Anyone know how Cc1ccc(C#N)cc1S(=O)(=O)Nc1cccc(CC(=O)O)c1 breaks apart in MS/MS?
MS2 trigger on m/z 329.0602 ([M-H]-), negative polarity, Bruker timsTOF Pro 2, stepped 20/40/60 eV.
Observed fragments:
[66.036,3],
[116.051,21],
[134.008,14],
[162.002,23],
[180.013,7],
[180.083,3],
[221.109,16],
[285.070,100],
[329.061,5]
Collision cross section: 172.7
